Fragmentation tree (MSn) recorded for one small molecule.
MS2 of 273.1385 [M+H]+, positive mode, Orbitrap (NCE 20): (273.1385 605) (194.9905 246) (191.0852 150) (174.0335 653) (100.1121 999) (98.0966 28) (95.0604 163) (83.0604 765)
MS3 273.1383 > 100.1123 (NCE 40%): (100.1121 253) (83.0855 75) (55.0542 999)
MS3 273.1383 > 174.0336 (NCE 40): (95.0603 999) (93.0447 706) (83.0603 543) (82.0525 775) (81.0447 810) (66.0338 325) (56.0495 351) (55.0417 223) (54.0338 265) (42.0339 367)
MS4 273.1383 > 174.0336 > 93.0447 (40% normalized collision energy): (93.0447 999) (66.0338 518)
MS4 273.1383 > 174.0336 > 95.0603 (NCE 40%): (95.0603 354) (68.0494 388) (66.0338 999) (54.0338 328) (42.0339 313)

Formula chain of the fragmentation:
C11H21N4O2S+ -(C5H7N3O2S)-> C6H14N+
C11H21N4O2S+ -(C6H13N)-> C5H8N3O2S+ -(H3NO2S)-> C5H5N2+
C11H21N4O2S+ -(C6H13N)-> C5H8N3O2S+ -(HNO2S)-> C5H7N2+
Formula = C11H20N4O2S
Smiles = C1CCCN(S(=O)(=O)NCc2cn[nH]c2C)C1C
